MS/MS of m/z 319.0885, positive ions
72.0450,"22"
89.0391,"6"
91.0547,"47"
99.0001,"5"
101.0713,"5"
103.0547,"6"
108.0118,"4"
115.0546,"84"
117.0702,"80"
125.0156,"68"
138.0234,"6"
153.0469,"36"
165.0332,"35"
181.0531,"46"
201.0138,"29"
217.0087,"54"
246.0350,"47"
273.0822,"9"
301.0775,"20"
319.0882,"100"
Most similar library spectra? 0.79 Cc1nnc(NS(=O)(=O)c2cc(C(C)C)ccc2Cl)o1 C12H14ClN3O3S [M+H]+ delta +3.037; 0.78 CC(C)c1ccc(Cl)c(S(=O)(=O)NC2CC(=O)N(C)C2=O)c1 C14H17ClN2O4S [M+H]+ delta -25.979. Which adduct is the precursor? [M+H]+. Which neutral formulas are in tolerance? C10H20ClFN2O4S (-1.3 ppm), C12H16F5O2P (+1.3 ppm), C8H14ClF3N6O2 (-2.1 ppm), C13H19ClN2O3S (+2.3 ppm); 77 CHNOPSFCl formulas within 10 ppm. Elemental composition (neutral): C13H19ClN2O3S. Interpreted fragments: 246.0350 C10H13ClNO2S+, 217.0087 C9H10ClO2S+, 201.0138 C9H10ClOS+, 153.0469 C9H10Cl+, 125.0156 C7H6Cl+, 117.0702 C9H9+, 115.0546 C9H7+, 91.0547 C7H7+. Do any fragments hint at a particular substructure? 125.0156 = chlorobenzyl, 91.0547 = benzyl/tropylium. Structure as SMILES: CC(C)c1ccc(Cl)c(S(=O)(=O)NCC(=O)N(C)C)c1. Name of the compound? 2-[2-chloro-5-(propan-2-yl)benzenesulfonamido]-N,N-dimethylacetamide. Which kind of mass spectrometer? Bruker timsTOF Pro 2. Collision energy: 20/40/60 eV combined. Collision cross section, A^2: 174.7.
